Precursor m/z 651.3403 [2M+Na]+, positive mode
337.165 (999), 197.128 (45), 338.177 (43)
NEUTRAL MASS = 314.1743
FORMULA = C17H22N4O2
RDBE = 9
GROUPS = amide, piperidine
SMILES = Cc1nnc(C2CC23CCN(C(=O)c2ccc(C)n2C)CC3)o1
INSTRUMENT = Bruker timsTOF Pro 2
COLLISION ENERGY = 60 eV
CCS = 243.8
